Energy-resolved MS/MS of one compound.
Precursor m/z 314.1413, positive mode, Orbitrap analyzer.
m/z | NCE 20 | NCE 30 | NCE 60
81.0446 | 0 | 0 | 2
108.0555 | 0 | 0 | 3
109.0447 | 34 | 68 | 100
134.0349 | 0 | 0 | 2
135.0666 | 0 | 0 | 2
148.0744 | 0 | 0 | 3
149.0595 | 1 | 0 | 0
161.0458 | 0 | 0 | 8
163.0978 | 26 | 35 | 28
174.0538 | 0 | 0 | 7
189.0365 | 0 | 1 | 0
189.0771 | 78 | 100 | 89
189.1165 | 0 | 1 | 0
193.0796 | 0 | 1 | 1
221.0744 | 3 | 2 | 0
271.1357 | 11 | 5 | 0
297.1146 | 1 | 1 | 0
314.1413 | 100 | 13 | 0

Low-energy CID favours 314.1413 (C16H17FN5O+), whereas high-energy CID favours 109.0447 (C7H6F+).
adduct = [M+H]+
formula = C16H16FN5O
smiles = CCc1nc2c(NC(=O)NCc3ccc(F)cc3)cccn2n1
name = 3-{2-ETHYL-[1,2,4]TRIAZOLO[1,5-A]PYRIDIN-8-YL}-1-[(4-FLUOROPHENYL)METHYL]UREA
